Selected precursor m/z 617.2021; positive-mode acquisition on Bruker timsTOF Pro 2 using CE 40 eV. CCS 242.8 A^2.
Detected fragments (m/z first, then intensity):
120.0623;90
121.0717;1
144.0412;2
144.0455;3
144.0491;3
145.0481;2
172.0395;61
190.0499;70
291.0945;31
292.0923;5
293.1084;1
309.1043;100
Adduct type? [2M+H]+. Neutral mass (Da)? 308.0972. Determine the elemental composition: C15H14F2N2O3. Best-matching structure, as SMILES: O=C(c1cc2ccccc2c(=O)[nH]1)N1CC(F)(F)CC1CO. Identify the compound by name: 3-[4,4-difluoro-2-(hydroxymethyl)pyrrolidine-1-carbonyl]-1,2-dihydroisoquinolin-1-one.
